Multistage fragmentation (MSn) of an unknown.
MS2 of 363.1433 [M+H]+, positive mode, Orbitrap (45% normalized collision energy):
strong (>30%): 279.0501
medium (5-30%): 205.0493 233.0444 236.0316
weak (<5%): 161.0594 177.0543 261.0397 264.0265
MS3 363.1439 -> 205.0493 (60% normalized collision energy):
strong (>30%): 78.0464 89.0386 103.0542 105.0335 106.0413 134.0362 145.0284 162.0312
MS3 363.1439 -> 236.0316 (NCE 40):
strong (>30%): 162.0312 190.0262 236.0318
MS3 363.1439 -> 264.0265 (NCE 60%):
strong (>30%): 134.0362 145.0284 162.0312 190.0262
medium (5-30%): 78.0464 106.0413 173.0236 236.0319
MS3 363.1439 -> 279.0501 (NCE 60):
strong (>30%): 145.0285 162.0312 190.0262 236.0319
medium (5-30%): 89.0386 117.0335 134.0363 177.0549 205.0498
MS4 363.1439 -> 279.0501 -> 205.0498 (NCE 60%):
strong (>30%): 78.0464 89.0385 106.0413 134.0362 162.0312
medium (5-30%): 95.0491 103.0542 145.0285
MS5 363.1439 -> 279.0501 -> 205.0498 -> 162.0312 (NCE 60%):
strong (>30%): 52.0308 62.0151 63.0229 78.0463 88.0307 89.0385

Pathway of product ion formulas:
C19H23O7+ -(C8H14O3)-> C11H9O4+
C19H23O7+ -(C8H15O)-> C11H8O6+
C19H23O7+ -(C7H15)-> C12H8O7+
C19H23O7+ -(C6H12)-> C13H11O7+ -(C2H2O3)-> C11H9O4+ -(C2H3O)-> C9H6O3+
FORMULA	C19H22O7
SMILES	CCCCCCOC(=O)c1cc(=O)c(O)c2c(O)c(O)c(OC)cc2c1
NAME	CU-CPT22
